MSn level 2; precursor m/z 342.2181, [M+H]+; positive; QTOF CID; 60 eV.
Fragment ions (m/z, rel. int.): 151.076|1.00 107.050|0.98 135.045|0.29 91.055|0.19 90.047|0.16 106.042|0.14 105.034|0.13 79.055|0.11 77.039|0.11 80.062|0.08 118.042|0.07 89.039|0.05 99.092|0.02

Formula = C20H27N3O2
Smiles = COc1ccc(CN2CCN(CCc3ccncc3)CC2)cc1OC
